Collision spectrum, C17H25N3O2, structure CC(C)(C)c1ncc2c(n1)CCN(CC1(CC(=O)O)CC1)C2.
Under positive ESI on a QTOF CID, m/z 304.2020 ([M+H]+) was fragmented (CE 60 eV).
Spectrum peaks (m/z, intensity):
176.1187	11	C10H14N3+
163.1236	100	C10H15N2+
122.0967	23	C8H12N+
120.0815	11	C8H10N+
107.0733	17	C7H9N+
107.0610	27	C6H7N2+
80.0504	27	C5H6N+
71.0499	58	C4H7O+
CCS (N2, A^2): 181.8
